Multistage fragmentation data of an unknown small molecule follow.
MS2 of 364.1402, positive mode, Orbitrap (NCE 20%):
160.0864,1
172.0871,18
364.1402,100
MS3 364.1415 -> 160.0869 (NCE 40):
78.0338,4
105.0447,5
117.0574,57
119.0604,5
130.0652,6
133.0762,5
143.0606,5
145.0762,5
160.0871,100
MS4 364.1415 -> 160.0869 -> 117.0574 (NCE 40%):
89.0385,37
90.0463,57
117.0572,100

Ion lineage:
C19H18N5O3+ -(C10H8N2O3)-> C9H10N3+ -(CH3N2)-> C8H7N+
Q: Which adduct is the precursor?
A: [M+H]+
Q: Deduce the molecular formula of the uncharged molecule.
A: C19H17N5O3
Q: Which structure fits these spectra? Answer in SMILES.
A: Cn1nc(-c2cccnc2)cc1CNC(=O)Cn1c(=O)oc2ccccc21
